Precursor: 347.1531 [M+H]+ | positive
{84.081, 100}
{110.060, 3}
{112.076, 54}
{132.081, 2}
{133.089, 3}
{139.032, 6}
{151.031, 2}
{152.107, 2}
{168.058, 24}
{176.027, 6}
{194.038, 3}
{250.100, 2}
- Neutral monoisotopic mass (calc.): 346.1448
- Which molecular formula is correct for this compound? C19H23ClN2O2
- Assigned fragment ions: 194.038 C10H9ClNO+; 176.027 C10H7ClN+; 168.058 C9H11ClN+; 139.032 C8H8Cl+; 133.089 C9H11N+; 112.076 C6H10NO+; 84.081 C5H10N+
- The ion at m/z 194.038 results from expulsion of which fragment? C9H15NO
- Index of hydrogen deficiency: 9
- Identity: 7-chloro-2-(1-cyclopropanecarbonylpiperidine-3-carbonyl)-1,2,3,4-tetrahydroisoquinoline
- SMILES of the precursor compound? O=C(C1CCCN(C(=O)C2CC2)C1)N1CCc2ccc(Cl)cc2C1
- Which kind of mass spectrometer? Bruker timsTOF Pro 2
- Which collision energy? 60 eV
- CCS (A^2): 185.0
